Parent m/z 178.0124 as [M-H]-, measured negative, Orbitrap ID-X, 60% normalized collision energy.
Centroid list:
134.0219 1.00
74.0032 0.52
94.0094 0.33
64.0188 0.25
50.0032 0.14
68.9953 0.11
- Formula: C6H4F3NO2
- Deduced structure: O=C(O)c1c[nH]c(C(F)(F)F)c1
- Assigned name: 5-(trifluoromethyl)-1H-pyrrole-3-carboxylic acid
